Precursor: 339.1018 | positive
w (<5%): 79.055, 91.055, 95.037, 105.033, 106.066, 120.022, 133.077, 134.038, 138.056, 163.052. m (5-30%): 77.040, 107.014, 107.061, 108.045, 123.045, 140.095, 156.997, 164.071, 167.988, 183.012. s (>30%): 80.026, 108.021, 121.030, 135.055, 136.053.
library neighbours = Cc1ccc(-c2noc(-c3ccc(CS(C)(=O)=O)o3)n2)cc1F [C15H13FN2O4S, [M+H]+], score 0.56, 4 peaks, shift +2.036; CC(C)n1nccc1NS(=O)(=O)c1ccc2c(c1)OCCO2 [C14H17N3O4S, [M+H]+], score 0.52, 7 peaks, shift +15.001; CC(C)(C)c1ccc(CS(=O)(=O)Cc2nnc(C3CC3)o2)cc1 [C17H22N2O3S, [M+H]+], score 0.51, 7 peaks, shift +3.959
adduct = [M+H]+
candidate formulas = C15H18N2O5S (+2.6 ppm), C14H21Cl2FN2O2 (-5.6 ppm), C11H22Cl2F2N2O3 (-9.0 ppm); 93 CHNOPSFCl formulas within 10 ppm
formula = C15H18N2O5S
fragments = 183.012 C8H7O3S+; 167.988 C7H4O3S+; 156.997 C6H5O3S+; 136.053 C8H8O2+; 121.030 C7H5O2+; 108.021 C6H4O2+; 107.061 C6H7N2+; 80.026 C5H4O+
diagnostic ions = 77.040 = phenyl
smiles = CC(C)(C)c1nc(CS(=O)(=O)c2ccc3c(c2)OCCO3)no1
instrument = Bruker timsTOF Pro 2
collision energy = 60 eV
ccs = 178.4
